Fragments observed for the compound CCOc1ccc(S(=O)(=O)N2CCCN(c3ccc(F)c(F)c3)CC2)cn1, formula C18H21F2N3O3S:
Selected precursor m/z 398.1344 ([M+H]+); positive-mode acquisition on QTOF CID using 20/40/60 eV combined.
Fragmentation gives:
# Mass	Abundance [%]
398.135	100
212.113	16
211.105	5
182.078	7
170.078	54
168.063	9
156.063	14
155.055	5
144.063	13
140.031	5
69.058	6
68.050	5
